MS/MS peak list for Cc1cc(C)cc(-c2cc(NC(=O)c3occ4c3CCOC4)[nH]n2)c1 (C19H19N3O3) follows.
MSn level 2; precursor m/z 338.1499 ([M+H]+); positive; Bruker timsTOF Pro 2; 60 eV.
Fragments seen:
TALL, >30%: m/z 121.0290 [C7H5O2+] 105.0702 [C8H9+] 77.0386 [C6H5+] 79.0543 [C6H7+] 144.0812 131.0729 103.0547 [C8H7+] 130.0654 93.0340 [C6H5O+]
MEDIUM, 5-30%: m/z 214.0984 [C12H12N3O+] 171.0898 151.0399 [C8H7O3+] 132.0814 65.0386 [C5H5+] 220.0983 95.0495 [C6H7O+] 104.0501 [C7H6N+] 91.0548 [C7H7+] 156.0664 262.1343 [C17H16N3+]
